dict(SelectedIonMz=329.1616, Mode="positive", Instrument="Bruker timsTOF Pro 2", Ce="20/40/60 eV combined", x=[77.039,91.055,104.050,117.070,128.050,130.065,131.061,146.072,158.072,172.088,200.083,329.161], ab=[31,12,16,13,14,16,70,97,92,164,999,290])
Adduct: [M+H]+
Formula: C17H20N4O3
Smiles: CC1(C(=O)O)CCN(C(=O)CCc2nncn2-c2ccccc2)C1
